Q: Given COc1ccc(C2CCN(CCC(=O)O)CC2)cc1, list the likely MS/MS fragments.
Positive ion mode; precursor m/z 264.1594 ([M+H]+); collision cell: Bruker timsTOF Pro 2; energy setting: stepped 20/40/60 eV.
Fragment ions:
mz,intensity,formula
70.065,97,C4H8N+
77.038,28,C6H5+
90.047,24,C7H6+
91.055,34,C7H7+
96.081,34,C6H10N+
103.054,27,C8H7+
118.042,40,C8H6O+
121.065,57,C8H9O+
133.065,261,C9H9O+
156.102,92,C8H14NO2+
161.096,33,C11H13O+
204.139,354,C13H18NO+
264.160,999,C15H22NO3+
